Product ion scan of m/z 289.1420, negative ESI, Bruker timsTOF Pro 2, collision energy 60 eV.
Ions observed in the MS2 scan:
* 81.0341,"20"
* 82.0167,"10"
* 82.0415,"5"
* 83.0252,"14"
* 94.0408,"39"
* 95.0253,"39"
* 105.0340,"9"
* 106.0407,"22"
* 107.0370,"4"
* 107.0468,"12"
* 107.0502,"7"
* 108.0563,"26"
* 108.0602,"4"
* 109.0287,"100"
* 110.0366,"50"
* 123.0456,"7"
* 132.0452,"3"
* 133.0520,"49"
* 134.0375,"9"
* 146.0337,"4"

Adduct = [M-H]-
Formula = C13H18N6O2
Name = 2-ethoxy-6-[(2S,4R)-4-methoxy-2-(1H-1,2,4-triazol-5-yl)pyrrolidin-1-yl]pyrazine
Smiles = CCOc1cncc(N2CC(OC)CC2c2ncn[nH]2)n1
